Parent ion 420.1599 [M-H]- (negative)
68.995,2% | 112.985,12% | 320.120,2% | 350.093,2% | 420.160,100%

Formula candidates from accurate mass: C20H27N3O5S (+0.1 ppm), C17H31ClF3NO3S (+1.5 ppm), C15H22F3N7O4 (-3.2 ppm), C15H28ClF4N5S (-4.3 ppm); 73 CHNOPSFCl formulas within 5 ppm
Give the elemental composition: C20H27N3O5S
Structure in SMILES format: CCc1noc(NC(C)=O)c1-c1ccc(OC)c(S(=O)(=O)N2CCC(C)CC2)c1
Annotated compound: N-(3-ETHYL-4-{4-METHOXY-3-[(4-METHYLPIPERIDIN-1-YL)SULFONYL]PHENYL}-1,2-OXAZOL-5-YL)ACETAMIDE
Which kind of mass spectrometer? Orbitrap ID-X
CE: NCE 20%
